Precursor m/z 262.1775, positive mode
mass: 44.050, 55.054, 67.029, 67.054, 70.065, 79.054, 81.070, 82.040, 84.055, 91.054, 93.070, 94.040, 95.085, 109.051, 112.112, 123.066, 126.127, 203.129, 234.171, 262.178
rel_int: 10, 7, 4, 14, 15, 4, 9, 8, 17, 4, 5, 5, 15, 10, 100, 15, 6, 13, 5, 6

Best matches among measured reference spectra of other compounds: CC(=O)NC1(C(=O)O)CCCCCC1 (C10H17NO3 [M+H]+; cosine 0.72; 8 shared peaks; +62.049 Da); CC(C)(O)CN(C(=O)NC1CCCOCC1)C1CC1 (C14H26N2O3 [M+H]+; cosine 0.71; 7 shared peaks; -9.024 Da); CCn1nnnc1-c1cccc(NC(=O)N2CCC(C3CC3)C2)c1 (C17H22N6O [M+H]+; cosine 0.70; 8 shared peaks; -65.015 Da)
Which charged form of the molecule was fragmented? [M+H]+
Neutral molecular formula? C12H19N7
What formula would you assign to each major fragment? 112.112 C7H14N+, 95.085 C7H11+, 70.065 C4H8N+
Which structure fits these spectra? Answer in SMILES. CNC1(CNc2nccn3nnnc23)CCCCC1
Which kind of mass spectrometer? Orbitrap ID-X, MSn scans merged into one pseudo-MS2
Which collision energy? merged NCE 15/20/30/40/60
